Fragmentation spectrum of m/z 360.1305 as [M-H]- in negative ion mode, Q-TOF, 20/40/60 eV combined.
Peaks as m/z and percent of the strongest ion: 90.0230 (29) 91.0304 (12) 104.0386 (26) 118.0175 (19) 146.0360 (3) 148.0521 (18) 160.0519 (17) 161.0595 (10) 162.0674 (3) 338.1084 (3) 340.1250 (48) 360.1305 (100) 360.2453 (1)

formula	C17H20FN5OS
smiles	Cc1nc(CN2CC(F)CC2CN(C)C(=O)c2cc(C#N)c[nH]2)cs1
